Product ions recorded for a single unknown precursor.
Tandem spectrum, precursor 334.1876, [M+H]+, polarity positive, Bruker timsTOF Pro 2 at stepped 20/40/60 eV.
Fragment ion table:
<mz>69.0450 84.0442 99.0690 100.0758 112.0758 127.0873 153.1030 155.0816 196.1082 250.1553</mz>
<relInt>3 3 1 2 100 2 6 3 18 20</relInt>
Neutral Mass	333.1801
Precursor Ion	C16H24N5O3+
Fragments	250.1553 C13H20N3O2+, 196.1082 C9H14N3O2+, 155.0816 C7H11N2O2+, 153.1030 C8H13N2O+, 112.0758 C6H10NO+, 69.0450 C3H5N2+
Diagnostic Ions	100.0758 = methylene-morpholinium
Formula	C16H23N5O3
Rdbe	8
Groups	tertiary amine; morpholine
Smiles	Cc1noc(C2C(C)OCCN2Cc2nc(C3CCCC3)no2)n1
